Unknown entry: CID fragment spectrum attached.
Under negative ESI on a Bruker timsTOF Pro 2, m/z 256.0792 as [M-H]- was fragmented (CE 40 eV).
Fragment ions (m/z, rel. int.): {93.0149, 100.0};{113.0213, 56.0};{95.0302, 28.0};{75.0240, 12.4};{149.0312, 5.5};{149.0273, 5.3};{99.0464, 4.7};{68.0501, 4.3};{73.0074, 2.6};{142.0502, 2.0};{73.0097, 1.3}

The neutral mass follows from [M-H]- as 256.0792 + 1.0073 = 257.0865 Da.
18 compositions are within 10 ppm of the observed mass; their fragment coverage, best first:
C12H13F2NO3 +0.5 ppm, 98%
C10H10F3N5 -9.2 ppm, 94%
C8H12FN7S +2.3 ppm, 72%
C12H16FNO2S -8.2 ppm, 72%
For C12H13F2NO3, m/z 99.0464 corresponds to C5H7O2-; C10H10F3N5 offers no such fragment.
Fragment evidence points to C12H13F2NO3; deviation +0.5 ppm, 6 rings plus double bonds.
So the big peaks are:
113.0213 C6H3F2-, loss of C6H9NO3
99.0464 C5H7O2-, loss of C7H5F2NO
95.0302 C6H4F-, loss of C6H8FNO3
93.0149 C6H2F-, loss of C6H10FNO3
75.0240 C6H3-, loss of C6H9F2NO3
68.0501 C4H6N-, loss of C8H6F2O3
Substructures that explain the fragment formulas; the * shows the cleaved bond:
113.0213 *c1c(F)cccc1F
99.0464 *C(C(=O)O)C(C)C
68.0501 *NC(*)C(C)C
The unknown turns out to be 2-[(2,6-difluorophenyl)formamido]-3-methylbutanoic acid; its formula is C12H13F2NO3 and its SMILES is CC(C)C(NC(=O)c1c(F)cccc1F)C(=O)O.
